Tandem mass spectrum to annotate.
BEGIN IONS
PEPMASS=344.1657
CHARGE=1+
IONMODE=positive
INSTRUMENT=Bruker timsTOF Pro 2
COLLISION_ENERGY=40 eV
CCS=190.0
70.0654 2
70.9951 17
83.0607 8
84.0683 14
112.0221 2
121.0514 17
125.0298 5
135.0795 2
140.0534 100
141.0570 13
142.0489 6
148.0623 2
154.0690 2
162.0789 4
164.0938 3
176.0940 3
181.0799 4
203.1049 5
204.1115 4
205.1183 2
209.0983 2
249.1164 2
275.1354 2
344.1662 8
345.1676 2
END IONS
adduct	[M+H]+
neutral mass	343.1579
fragments	204.1115 C9H12N6+; 203.1049 C9H11N6+; 162.0789 C7H8N5+; 140.0534 C7H10NS+; 125.0298 C6H7NS+; 121.0514 C5H5N4+; 84.0683 C4H8N2+; 83.0607 C4H7N2+
formula	C16H21N7S
groups	tertiary amine, aniline nitrogen, piperazine, thiazole
smiles	N1(c2ccc3nncn3n2)CCN(Cc2csc(CCC)n2)CC1
name	1-[(2-propyl-1,3-thiazol-4-yl)methyl]-4-{[1,2,4]triazolo[4,3-b]pyridazin-6-yl}piperazine
